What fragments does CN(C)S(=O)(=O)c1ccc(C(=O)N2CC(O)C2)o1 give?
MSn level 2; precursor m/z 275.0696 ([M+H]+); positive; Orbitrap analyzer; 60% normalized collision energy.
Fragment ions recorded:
42.034 <2> "C2H4N+"
44.049 <27> "C2H6N+"
55.018 <2> "C3H3O+"
66.010 <7> "C4H2O+"
67.041 <6> "C4H5N+"
68.025 <5> "C4H4O+"
82.005 <2> "C4H2O2+"
82.028 <3> "C4H4NO+"
82.065 <100>
92.016 <6> "C2H6NOS+"
94.005 <5> "C5H2O2+"
95.012 <22> "C5H3O2+"
97.007 <3>
110.023 <4> "C5H4NO2+"
110.060 <23> "C6H8NO+"
111.007 <5>
138.055 <3> "C7H8NO2+"
141.971 <2> "C5H2O3S+"
157.011 <5>
159.006 <4>
